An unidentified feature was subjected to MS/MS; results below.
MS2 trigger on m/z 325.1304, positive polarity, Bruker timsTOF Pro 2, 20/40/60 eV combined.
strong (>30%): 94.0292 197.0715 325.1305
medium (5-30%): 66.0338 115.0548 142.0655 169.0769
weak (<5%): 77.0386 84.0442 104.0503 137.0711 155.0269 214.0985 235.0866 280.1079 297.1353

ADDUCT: [M+H]+
FORMULA: C17H16N4O3
GROUPS: amide, imide, benzene ring, pyrimidine
SMILES: Cc1nc(-c2ccccc2)ncc1C(=O)NC1CCC(=O)NC1=O
